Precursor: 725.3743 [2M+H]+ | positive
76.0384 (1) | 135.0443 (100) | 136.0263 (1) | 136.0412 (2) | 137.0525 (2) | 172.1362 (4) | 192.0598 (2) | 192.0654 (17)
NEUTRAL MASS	362.1842
FORMULA	C19H26N2O5
PRECURSOR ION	C38H53N4O10+
FRAGMENTS	192.0654 C10H10NO3+; 135.0443 C8H7O2+
SMILES	COc1ccc(C(=O)NCC(=O)OCC(=O)NC2CCCCC2C)cc1
INSTRUMENT	Bruker timsTOF Pro 2
COLLISION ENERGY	60 eV
CCS	289.8
